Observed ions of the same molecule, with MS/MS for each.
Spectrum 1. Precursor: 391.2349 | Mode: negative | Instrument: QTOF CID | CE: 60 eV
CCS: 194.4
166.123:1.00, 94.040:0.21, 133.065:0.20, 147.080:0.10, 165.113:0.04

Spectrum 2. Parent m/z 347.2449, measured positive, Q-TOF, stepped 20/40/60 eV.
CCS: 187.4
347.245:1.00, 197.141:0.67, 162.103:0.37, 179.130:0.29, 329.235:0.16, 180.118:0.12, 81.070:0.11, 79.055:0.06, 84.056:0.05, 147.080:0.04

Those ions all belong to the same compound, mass 346.2367 from 391.2349 as [M+HCOO]-; 346.2376 from 347.2449 as [M+H]+.
Based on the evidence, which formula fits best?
C19H30N4O2
Dominant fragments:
from the [M+HCOO]- precursor, 166.123 C10H16NO-, 147.080 C10H11O-, 133.065 C9H9O-, 94.040 C4H4N3-
In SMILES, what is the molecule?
C1C(c2nncn2C)CC(CNC(=O)C(C2CCC2)C2CCC2)C1O
